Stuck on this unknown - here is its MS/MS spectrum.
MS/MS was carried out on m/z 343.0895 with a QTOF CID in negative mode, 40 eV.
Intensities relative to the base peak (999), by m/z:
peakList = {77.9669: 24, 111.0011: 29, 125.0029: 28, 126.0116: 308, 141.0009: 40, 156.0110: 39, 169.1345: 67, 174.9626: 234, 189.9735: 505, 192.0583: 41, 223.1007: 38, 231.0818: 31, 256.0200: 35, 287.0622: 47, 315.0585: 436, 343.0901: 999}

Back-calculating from [M-H]-, 343.0895 + 1.0073 yields a neutral mass of 344.0968 Da.
Of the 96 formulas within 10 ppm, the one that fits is C15H21ClN2O3S (+1.8 ppm, RDBE 6).
Fragments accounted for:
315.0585 C13H16ClN2O3S-, loss of ethylene (C2H4)
287.0622 C12H16ClN2O2S-, loss of C3H4O
256.0200 C11H11ClNO2S-, loss of C4H9NO
189.9735 C6H5ClNO2S-, loss of C9H15NO
174.9626 C6H4ClO2S-, loss of C9H16N2O
169.1345 C9H17N2O-, loss of C6H3ClO2S
156.0110 C6H6NO2S-, loss of C9H14ClNO
141.0009 C6H5O2S-, loss of C9H15ClN2O
Bond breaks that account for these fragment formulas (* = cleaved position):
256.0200 *C1CCCC1NS(=O)(=O)c1ccccc1Cl
189.9735 *NS(=O)(=O)c1ccccc1Cl
174.9626 *S(=O)(=O)c1ccccc1Cl
169.1345 *NC1CCCC1N1CCC(O)C1
Note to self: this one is O=S(=O)(NC1CCCC1N1CCC(O)C1)c1ccccc1Cl, C15H21ClN2O3S.
